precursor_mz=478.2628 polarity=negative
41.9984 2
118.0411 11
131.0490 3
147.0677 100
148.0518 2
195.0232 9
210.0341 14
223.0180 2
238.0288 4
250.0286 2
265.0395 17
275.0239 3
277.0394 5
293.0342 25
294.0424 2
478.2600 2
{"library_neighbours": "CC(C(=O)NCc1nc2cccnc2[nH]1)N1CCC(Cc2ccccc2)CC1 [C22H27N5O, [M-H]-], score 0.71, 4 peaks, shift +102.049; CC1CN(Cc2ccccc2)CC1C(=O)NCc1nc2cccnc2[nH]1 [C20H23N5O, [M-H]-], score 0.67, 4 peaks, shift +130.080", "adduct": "[M-H]-", "formula": "C27H34FN5O2", "smiles": "CN1C(=O)C(F)=CC2(C)C3CCC4(C)C(C(=O)NCc5nc6ncccc6[nH]5)CCC4C3CCC12", "instrument": "Orbitrap ID-X", "collision_energy": "NCE 60%"}
